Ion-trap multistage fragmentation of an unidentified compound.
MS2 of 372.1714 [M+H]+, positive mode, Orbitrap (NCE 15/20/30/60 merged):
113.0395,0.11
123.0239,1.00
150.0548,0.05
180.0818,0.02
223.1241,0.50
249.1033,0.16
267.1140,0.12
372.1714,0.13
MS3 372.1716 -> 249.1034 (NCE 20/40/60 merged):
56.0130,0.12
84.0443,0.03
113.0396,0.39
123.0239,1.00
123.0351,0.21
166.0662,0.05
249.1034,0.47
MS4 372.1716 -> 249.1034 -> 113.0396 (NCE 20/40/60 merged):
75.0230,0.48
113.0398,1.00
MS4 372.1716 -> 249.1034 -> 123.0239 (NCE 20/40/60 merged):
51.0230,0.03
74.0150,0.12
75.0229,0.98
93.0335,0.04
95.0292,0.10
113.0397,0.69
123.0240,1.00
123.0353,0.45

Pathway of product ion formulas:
C20H23FN3O3+ -(C7H9NO)-> C13H14FN2O2+ -(C6H10N2O)-> C7H4FO+
Identify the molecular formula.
C20H22FN3O3
What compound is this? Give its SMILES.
COc1ccccc1NC(=O)N1CCCN(C(=O)c2cccc(F)c2)CC1
